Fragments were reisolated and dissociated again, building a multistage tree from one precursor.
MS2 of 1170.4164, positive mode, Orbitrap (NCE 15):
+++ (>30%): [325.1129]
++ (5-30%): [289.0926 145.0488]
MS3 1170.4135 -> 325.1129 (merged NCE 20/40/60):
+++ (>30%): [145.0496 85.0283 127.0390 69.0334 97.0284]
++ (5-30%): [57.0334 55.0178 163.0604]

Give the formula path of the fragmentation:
C42H76NO36+ -(C30H55NO26)-> C12H21O10+
1. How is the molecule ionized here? [M+NH4]+
2. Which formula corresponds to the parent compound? C42H72O36
3. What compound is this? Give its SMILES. OCC1OC(OC2(COC3(COC4(COC5(COC6(COC7(CO)OC(CO)C(O)C7O)OC(CO)C(O)C6O)OC(CO)C(O)C5O)OC(CO)C(O)C4O)OC(CO)C(O)C3O)OC(CO)C(O)C2O)C(O)C(O)C1O
4. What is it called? 1-Kestoheptaose
